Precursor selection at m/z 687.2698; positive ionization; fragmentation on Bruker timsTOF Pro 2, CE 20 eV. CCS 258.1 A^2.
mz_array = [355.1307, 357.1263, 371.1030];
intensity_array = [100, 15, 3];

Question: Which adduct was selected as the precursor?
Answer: [2M+Na]+
Question: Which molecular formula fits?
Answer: C17H21ClN4O
Question: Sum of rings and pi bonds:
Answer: 9
